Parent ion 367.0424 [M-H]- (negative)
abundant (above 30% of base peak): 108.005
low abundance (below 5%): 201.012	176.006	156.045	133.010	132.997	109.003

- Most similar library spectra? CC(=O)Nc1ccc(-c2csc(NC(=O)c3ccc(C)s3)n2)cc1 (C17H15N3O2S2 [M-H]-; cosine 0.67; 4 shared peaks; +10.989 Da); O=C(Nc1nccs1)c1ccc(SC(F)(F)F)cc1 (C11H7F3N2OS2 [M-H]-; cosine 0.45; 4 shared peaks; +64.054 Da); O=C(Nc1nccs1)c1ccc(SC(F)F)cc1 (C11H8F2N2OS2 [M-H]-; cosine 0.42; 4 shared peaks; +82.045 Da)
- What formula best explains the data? C18H13ClN4OS
- Groups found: amide, thioether, benzene ring, pyridine, pyrazole, aryl chloride, alkyne
- Which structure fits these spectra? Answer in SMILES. C#CCSc1cccc(C(=O)Nc2ccn(-c3ncccc3Cl)n2)c1
- Instrument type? Bruker timsTOF Pro 2
- Energy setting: 60 eV
- CCS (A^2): 193.9
